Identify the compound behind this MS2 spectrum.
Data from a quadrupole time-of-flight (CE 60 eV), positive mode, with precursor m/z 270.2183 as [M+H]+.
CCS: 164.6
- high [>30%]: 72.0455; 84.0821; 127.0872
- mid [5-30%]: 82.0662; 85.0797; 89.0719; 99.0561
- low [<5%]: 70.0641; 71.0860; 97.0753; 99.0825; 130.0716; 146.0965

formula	C14H27N3O2
smiles	CCC(CC)C(=O)N1CCC(NC(=O)N(C)C)CC1
